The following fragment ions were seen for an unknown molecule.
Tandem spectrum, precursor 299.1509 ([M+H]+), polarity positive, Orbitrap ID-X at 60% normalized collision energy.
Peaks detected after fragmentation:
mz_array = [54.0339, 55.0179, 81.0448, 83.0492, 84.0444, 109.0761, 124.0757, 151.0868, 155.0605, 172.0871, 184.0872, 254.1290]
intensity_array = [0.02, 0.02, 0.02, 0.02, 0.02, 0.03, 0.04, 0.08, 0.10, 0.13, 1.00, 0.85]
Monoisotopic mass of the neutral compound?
298.1430
Peak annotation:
254.1290 C15H16N3O+, 184.0872 C11H10N3+, 172.0871 C10H10N3+, 155.0605 C10H7N2+
Which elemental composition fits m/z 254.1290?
C15H16N3O+
Determine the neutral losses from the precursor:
CH3NO (formamide (or NH3 + CO)) to 254.1290
Determine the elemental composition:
C16H18N4O2
Proposed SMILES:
NC(=O)C1(O)CCN(c2ccnc(-c3ccccc3)n2)CC1
